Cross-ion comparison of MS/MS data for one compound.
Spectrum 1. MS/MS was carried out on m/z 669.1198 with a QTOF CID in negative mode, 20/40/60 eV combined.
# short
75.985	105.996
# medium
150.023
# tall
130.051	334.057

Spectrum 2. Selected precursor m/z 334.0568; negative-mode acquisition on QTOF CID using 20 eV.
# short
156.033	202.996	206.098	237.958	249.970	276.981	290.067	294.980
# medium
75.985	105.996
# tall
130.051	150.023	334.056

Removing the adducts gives 335.0635 from 669.1198 as [2M-H]-; 335.0641 from 334.0568 as [M-H]-.
Formula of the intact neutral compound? C13H15F2NO5S
Top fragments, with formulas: from the [M-H]- precursor, 150.023 C4H8NO3S-; 105.996 C2H4NO2S-; 75.985 CH2NOS-
Q: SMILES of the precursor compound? O=C(O)C1CN(S(=O)(=O)CCc2c(F)cccc2F)CCO1
